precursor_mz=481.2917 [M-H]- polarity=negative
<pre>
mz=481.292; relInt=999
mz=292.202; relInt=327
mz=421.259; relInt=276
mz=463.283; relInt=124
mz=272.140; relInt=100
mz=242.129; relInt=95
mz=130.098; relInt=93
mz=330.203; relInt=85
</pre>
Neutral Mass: 482.3005
Candidate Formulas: C24H40F2N6S (-2.8 ppm), C26H38N6O3 (-3.2 ppm), C28H41F3O3 (-3.7 ppm); 51 CHNOPSFCl formulas within 5 ppm
Formula: C26H38N6O3
Neutral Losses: H2O (water) to 463.283
Rdbe: 11
Groups: amide, guanidine, benzene ring
Smiles: C(Cc1ccccc1)(NC(=O)C(CCCN=C(N)N)NC(=O)C12CC3CC(CC(C3)C1)C2)C(N)=O
Instrument: Orbitrap ID-X
Collision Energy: stepped or merged NCE 20/45/60
